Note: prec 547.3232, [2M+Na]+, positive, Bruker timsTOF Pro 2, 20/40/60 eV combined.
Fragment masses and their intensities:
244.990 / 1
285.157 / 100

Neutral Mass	262.1681
Formula	C15H22N2O2
Fragments	285.157 C15H22N2NaO2+
